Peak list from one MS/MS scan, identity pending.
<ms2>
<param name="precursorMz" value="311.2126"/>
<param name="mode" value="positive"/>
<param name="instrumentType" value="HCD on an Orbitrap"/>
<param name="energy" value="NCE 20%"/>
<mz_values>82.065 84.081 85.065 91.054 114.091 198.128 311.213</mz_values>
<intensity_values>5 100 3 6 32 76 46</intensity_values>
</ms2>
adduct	[M+H]+
formula	C20H26N2O
smiles	c1ccccc1CN(Cc1ccccc1)C1CCNCC1OC
